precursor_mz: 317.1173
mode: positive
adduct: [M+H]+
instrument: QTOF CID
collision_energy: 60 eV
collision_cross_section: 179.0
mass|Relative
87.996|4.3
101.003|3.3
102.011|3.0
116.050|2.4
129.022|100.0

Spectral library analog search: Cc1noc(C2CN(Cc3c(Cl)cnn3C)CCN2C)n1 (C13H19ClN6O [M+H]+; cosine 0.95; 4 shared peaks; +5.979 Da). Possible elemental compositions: C16H17ClN4O (+3.0 ppm), C13H20F4O2S (-6.3 ppm), C11H14F6N4 (-7.1 ppm), C13H23ClF2O2S (+7.9 ppm), C12H23F2O3PS (+8.4 ppm); 60 CHNOPSFCl formulas within 10 ppm. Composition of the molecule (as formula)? C16H17ClN4O. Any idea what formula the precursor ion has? C16H18ClN4O+. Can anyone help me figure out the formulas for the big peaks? 129.022 C5H6ClN2+. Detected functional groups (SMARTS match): tertiary amine, nitrile, benzene ring, morpholine, pyrazole, aryl chloride. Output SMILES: Cn1ncc(Cl)c1CN1CCOC(c2cccc(C#N)c2)C1.
